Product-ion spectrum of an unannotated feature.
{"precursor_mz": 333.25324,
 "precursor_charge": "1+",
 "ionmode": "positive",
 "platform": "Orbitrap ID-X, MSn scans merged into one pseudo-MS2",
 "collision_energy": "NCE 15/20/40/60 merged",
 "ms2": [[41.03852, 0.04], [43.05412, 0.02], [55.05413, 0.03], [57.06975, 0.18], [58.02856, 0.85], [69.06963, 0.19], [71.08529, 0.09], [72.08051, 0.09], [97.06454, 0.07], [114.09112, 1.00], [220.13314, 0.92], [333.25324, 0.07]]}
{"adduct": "[M+H]+", "neutral_mass": "332.2464", "precursor_ion": "C20H33N2O2+", "fragments": "220.13314 C13H18NO2+, 114.09112 C6H12NO+, 69.06963 C5H9+, 58.02856 C2H4NO+, 57.06975 C4H9+", "diagnostic_ions": "57.06975 = butyl cation", "formula": "C20H32N2O2", "rdbe": "6", "groups": "amide; secondary amine; benzene ring", "smiles": "CC(C)(C)NC(=O)COc1ccc(CNC2CCCCCC2)cc1"}
